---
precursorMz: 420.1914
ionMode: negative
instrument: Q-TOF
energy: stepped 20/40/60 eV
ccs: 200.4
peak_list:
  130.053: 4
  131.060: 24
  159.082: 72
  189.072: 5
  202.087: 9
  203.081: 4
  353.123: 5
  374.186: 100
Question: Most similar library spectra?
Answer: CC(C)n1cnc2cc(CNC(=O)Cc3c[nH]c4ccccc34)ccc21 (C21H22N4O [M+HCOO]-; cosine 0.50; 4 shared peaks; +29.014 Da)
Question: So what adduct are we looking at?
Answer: [M+HCOO]-
Question: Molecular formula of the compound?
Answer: C23H25N3O2
Question: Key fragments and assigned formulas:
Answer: 374.186 C23H24N3O2-, 159.082 C11H11O-, 131.060 C8H7N2-
Question: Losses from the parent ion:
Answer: CH2O2 (formic acid from the adduct) to 374.186
Question: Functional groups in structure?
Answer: amide; benzene ring; imidazole
Question: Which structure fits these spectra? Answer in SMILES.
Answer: CCn1c(CCNC(=O)C2CC23CCOc2ccccc23)nc2ccccc21
